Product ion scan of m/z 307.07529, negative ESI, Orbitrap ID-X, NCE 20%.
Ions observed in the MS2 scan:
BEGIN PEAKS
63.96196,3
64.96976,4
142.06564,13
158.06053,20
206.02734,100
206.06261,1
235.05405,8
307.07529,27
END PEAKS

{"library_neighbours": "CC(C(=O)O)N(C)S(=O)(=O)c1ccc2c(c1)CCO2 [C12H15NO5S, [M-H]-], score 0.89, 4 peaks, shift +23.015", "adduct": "[M-H]-", "formula": "C14H16N2O4S", "smiles": "Cc1cc(S(=O)(=O)N(C)C(C)C(=O)O)c2ncccc2c1", "name": "(2S)-2-(N-methyl-6-methylquinoline-8-sulfonamido)propanoic acid"}
